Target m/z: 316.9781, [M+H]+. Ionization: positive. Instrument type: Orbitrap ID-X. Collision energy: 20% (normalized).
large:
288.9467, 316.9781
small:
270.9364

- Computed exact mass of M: 315.9709
- Proposed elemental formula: C10H9IN2O2
- Compound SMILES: CCOC(=O)c1cccn2c(I)cnc12
